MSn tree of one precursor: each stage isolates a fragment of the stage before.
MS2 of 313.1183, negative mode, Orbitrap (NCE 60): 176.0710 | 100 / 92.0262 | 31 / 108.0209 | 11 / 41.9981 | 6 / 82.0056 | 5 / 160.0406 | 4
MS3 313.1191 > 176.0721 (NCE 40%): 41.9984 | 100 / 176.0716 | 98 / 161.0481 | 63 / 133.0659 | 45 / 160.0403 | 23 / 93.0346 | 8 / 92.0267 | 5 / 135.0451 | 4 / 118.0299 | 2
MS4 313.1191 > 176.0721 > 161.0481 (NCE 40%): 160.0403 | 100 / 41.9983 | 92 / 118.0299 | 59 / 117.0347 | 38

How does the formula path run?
C17H17N2O4- -(C7H7NO2)-> C10H10NO2- -(CH3)-> C9H7NO2-
Q: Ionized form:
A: [M-H]-
Q: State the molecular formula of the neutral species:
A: C17H18N2O4
Q: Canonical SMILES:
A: CC(C)(NC(=O)c1cccc(OCc2cccnc2)c1)C(=O)O
